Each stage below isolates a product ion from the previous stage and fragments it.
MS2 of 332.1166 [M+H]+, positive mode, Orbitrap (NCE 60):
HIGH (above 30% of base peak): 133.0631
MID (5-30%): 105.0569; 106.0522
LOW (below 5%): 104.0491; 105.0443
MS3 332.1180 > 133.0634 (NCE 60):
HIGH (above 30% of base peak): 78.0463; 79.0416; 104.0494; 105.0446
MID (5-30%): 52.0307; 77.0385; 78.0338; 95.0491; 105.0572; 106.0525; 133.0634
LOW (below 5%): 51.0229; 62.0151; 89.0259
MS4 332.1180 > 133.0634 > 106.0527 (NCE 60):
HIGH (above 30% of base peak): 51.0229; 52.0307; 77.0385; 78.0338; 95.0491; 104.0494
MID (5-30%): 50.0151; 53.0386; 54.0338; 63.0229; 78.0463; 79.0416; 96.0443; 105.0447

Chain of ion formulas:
C15H18N5O2S+ -(C8H11N2O2S)-> C7H7N3+ -(CHN)-> C6H6N2+
1. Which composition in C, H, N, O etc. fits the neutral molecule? C15H17N5O2S
2. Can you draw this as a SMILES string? O=S(=O)(Nc1cccc2cn[nH]c12)c1ccnn1CC1CCC1
